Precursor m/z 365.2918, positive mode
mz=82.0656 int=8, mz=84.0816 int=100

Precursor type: [M+H]+. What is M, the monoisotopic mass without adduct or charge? 364.2838. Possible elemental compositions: C20H36N4O2 (+1.9 ppm), C15H37ClN8 (+4.3 ppm), C13H33FN10O (+6.1 ppm), C17H40N4O2S (-7.3 ppm), C20H41FO2S (+9.3 ppm); 14 CHNOPSFCl formulas within 10 ppm. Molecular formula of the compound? C20H36N4O2. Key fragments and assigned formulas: 84.0816 C5H10N+; 82.0656 C5H8N+. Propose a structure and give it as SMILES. CN(CC1CCC(NC(=O)C2CCCN2C)CC1)C(=O)C1CCCN1C. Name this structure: 1-methyl-N-(4-{[N-methyl-1-(1-methylpyrrolidin-2-yl)formamido]methyl}cyclohexyl)pyrrolidine-2-carboxamide. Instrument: Bruker timsTOF Pro 2. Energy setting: 60 eV. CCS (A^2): 192.2.
